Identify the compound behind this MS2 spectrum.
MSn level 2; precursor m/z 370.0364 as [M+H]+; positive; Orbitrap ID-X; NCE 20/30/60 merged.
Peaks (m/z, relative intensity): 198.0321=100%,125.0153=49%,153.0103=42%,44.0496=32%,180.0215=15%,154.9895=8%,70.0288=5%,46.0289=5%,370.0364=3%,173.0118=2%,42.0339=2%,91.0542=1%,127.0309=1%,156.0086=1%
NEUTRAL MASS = 369.0283
PRECURSOR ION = C15H14Cl2N3O4+
FRAGMENTS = 198.0321 C9H9ClNO2+, 180.0215 C9H7ClNO+, 153.0103 C8H6ClO+, 125.0153 C7H6Cl+, 44.0496 C2H6N+
DIAGNOSTIC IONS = 125.0153 = chlorobenzyl
FORMULA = C15H13Cl2N3O4
RDBE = 10
GROUPS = amide; primary amine; nitro; benzene ring; aryl chloride
SMILES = c1(OCCN)ccc(Cl)cc1C(=O)Nc1ccc([N+](=O)[O-])cc1Cl
NAME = 2-(2-aminoethoxy)-5-chloro-N-(2-chloro-4-nitrophenyl)benzamide
